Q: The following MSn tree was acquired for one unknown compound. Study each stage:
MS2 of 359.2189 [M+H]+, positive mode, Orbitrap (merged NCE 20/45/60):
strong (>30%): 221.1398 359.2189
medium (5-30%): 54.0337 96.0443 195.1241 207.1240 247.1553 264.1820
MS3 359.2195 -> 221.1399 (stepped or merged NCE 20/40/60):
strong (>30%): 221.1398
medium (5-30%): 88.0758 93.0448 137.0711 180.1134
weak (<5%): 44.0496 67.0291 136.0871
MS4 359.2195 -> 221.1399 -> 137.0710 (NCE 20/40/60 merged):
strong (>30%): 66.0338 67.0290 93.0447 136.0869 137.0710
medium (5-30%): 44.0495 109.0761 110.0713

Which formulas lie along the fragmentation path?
C18H27N6O2+ -(C7H10N2O)-> C11H17N4O+ -(C4H8N2)-> C7H9N2O+
Composition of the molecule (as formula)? C18H26N6O2. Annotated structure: Cc1nc(N2CCOCC2)cc(N2CCN(Cc3cnoc3C)CC2)n1.
